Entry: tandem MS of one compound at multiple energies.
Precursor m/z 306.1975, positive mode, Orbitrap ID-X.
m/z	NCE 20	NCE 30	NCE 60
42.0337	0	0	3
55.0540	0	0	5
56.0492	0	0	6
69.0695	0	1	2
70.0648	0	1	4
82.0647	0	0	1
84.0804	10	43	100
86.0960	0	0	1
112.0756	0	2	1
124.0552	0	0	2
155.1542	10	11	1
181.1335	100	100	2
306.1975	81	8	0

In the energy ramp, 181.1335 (C10H17N2O+) starts as the base peak and 84.0804 (C5H10N+) ends as it.
What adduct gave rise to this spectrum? [M+H]+
MS2 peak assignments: 181.1335 C10H17N2O+; 155.1542 C9H19N2+; 84.0804 C5H10N+
Q: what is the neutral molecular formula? C17H24FN3O
Predicted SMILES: Cc1c(F)cccc1NC(=O)N1CCC(CN2CCCC2)C1
